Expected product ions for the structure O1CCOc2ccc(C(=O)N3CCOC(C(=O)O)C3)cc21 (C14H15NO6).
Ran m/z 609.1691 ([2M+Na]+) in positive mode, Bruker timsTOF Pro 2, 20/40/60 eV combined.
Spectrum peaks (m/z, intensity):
strong: m/z 316.0801
medium: m/z 145.0643
weak: m/z 115.0523, 115.0549, 117.0721, 146.0723
Ion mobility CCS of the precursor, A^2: 237.4
